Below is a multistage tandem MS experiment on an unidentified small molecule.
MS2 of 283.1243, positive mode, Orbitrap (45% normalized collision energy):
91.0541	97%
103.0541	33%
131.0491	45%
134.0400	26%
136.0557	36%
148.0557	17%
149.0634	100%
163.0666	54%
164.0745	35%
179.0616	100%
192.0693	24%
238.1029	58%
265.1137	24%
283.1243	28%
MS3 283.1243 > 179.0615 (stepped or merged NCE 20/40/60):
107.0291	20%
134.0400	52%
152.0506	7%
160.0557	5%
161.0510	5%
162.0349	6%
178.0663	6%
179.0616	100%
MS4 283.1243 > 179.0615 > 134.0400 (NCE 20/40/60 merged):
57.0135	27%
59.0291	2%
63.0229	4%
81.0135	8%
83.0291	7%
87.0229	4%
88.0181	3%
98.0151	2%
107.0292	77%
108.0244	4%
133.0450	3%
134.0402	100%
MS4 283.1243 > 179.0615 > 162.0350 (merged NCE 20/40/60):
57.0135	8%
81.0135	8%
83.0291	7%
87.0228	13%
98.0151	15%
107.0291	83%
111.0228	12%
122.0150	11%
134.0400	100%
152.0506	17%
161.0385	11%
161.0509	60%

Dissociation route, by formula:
C17H16FN2O+ -(C8H8)-> C9H8FN2O+ -(CH3NO)-> C8H5FN+
C17H16FN2O+ -(C8H8)-> C9H8FN2O+ -(H3N)-> C9H5FNO+
What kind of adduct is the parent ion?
[M+H]+
Formula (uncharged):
C17H15FN2O
What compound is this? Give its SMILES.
CC1=NC(Cc2ccccc2)C(=O)Nc2ccc(F)cc21
